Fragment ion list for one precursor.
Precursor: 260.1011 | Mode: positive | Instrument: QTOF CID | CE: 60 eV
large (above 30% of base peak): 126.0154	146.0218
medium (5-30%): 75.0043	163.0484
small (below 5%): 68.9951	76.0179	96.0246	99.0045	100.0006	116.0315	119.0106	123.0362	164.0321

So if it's [M+H]+, the molecule itself is 260.1011 - 1.0073 = 259.0938 Da.
Filtering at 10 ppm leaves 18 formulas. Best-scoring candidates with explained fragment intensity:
C11H12F3N3O +2.2 ppm, 100%
C9H9N9O +3.2 ppm, 87%
C9H17N5S2 +5.0 ppm, 86%
C9H9N9O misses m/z 68.9951; C11H12F3N3O gets it as CF3+.
The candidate C11H12F3N3O wins on explained fragment intensity; error +2.2 ppm, RDBE 6.
Taking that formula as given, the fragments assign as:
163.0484 C6H6F3N2+, loss of C5H7NO
146.0218 C6H3F3N+, loss of C5H10N2O
126.0154 C6H2F2N+, loss of C5H11FN2O
68.9951 CF3+, loss of C10H13N3O
Substructures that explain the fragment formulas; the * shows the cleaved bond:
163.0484 *Nc1cc(C(F)(F)F)ccn1
146.0218 *c1cc(C(F)(F)F)ccn1
68.9951 *C(F)(F)F
Output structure O=C(NCC1CC1)Nc1cc(C(F)(F)F)ccn1, formula C11H12F3N3O.
